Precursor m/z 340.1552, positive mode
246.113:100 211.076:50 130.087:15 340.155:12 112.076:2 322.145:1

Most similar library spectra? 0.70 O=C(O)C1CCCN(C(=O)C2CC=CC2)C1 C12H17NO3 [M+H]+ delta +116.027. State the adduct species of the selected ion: [M+H]+. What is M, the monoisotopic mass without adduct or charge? 339.1471. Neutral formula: C20H21NO4. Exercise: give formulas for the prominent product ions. 246.113 C14H16NO3+, 211.076 C14H11O2+, 130.087 C6H12NO2+. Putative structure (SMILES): O=C(O)C1CCCN(C(=O)c2ccccc2COc2ccccc2)C1. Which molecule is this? 1-[2-(phenoxymethyl)benzoyl]piperidine-3-carboxylic acid. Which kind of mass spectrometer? Bruker timsTOF Pro 2. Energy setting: 20 eV. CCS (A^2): 177.9.
